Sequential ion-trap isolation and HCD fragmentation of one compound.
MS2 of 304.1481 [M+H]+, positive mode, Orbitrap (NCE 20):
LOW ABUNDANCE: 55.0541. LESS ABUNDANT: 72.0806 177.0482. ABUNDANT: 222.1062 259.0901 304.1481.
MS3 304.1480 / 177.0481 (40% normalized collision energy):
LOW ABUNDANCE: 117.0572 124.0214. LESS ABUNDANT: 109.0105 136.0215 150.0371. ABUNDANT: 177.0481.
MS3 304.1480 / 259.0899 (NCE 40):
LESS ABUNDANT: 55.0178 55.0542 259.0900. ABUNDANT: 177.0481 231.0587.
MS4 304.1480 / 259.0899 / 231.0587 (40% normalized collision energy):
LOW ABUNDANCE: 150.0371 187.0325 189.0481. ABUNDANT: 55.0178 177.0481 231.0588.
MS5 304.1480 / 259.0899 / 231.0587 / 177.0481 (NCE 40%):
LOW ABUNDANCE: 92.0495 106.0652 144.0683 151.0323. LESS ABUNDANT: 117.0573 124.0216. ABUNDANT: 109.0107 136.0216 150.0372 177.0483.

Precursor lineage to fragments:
C16H22N3OS+, minus C7H13NO gives C9H9N2S+
C16H22N3OS+, minus C2H7N gives C14H15N2OS+, minus C2H4 gives C12H11N2OS+, minus C3H2O gives C9H9N2S+
FORMULA	C16H21N3OS
SMILES	CN(C)CCN(C(=O)C1CCC1)c1nc2ccccc2s1
